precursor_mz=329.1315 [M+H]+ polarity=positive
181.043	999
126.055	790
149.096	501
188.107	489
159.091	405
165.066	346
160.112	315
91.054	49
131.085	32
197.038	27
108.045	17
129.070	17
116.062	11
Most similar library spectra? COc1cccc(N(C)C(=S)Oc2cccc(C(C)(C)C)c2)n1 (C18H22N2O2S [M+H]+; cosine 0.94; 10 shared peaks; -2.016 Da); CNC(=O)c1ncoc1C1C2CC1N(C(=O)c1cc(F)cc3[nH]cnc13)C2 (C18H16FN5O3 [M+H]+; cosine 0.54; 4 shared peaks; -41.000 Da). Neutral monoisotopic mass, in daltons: 328.1245. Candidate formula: C18H20N2O2S. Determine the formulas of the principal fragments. 181.043 C8H9N2OS+; 149.096 C10H13O+; 131.085 C10H11+; 91.054 C7H7+. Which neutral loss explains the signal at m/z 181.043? C10H12O. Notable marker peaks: 91.054 = benzyl/tropylium. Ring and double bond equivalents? 10. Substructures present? methoxy, benzene ring, pyridine. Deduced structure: c1(OC(=S)N(C)c2cccc(OC)n2)ccc2c(c1)CCCC2. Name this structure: Liranaftate. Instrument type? Orbitrap ID-X. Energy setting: NCE 30.
